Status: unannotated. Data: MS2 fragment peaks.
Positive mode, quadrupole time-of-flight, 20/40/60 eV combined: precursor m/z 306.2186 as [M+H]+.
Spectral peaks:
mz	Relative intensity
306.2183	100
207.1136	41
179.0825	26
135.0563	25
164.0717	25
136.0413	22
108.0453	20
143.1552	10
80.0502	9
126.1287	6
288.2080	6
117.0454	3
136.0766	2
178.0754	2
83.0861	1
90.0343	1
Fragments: 207.1136 C11H15N2O2+; 179.0825 C9H11N2O2+; 164.0717 C9H10NO2+; 143.1552 C8H19N2+; 136.0413 C7H6NO2+; 135.0563 C7H7N2O+; 108.0453 C6H6NO+; 80.0502 C5H6N+
Formula: C17H27N3O2
Smiles: N1(CCNC(=O)Cc2cccc(OCC)n2)CCCC1(C)C
